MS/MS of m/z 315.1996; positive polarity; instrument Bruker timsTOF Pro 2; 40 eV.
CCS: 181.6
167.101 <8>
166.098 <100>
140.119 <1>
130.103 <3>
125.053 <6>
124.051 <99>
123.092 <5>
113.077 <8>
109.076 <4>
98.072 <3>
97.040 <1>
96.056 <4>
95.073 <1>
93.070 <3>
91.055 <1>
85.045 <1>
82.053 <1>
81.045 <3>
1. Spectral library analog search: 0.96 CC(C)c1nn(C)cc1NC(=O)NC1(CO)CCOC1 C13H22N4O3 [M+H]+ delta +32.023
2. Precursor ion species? [M+H]+
3. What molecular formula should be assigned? C15H24F2N4O
4. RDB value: 5
5. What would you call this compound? 1-[2-(3,3-difluorocyclopentyl)ethyl]-3-[1-methyl-3-(propan-2-yl)-1H-pyrazol-4-yl]urea
6. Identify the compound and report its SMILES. CC(C)c1nn(C)cc1NC(=O)NCCC1CCC(F)(F)C1
